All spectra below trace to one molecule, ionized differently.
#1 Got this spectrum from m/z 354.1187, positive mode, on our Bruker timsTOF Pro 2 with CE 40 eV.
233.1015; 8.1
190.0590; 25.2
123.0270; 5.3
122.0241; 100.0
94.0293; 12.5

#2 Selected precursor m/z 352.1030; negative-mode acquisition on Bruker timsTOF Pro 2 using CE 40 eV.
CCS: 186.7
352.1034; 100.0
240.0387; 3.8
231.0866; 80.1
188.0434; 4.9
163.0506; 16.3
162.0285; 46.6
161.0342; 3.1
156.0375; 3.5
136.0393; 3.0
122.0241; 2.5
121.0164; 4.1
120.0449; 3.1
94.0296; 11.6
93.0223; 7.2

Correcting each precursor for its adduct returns 353.1114 from 354.1187 as [M+H]+; 353.1103 from 352.1030 as [M-H]-.
{"formula": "C15H14F3N5O2", "fragments": "from the [M+H]+ precursor, 233.1015 C9H12F3N4+, 190.0590 C7H7F3N3+, 122.0241 C6H4NO2+", "smiles": "O=C(c1ccc(=O)[nH]c1)N1CCN(c2nccc(C(F)(F)F)n2)CC1"}
